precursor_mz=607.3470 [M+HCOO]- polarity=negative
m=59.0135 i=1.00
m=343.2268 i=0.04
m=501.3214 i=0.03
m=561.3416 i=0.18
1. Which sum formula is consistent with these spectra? C32H50O8
2. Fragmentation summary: 561.3416 C32H49O8-, 501.3214 C30H45O6-, 343.2268 C22H31O3-, 59.0135 C2H3O2-
3. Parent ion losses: CH2O2 (formic acid from the adduct) to 561.3416
4. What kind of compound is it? Cucurbitacins
5. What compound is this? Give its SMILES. C1C(=O)C2(C)C3CC(O)C(O)C(C)(C)C3=CCC2C2(C)CC(O)C(C(C)(O)C(=O)CCC(C)(C)OC(C)=O)C12C
6. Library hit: Cucurbitacin IIa
7. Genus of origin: Hemsleya
8. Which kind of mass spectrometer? Orbitrap ID-X
9. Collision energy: NCE 15/20/60 merged
